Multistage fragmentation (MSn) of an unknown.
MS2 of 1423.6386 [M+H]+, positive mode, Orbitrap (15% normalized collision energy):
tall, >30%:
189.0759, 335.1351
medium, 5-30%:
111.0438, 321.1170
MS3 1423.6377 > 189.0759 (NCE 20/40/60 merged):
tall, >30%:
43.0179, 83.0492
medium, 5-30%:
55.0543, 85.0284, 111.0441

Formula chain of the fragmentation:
C66H103O33+ -(C58H90O28)-> C8H13O5+
1. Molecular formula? C66H102O33
2. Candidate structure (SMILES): CC(=O)OC1C(C)OC(OC(=O)C23CCC(C)(C)CC2C2=CCC4C5(C)CCC(OC6OC(C(=O)O)C(O)C(O)C6OC6OC(CO)C(O)C(O)C6O)C(C)(C=O)C5CCC4(C)C2(C)CC3O)C(OC2OC(C)C(OC3OCC(O)C(O)C3O)C(O)C2O)C1OC1OC(CO)C(O)C1O
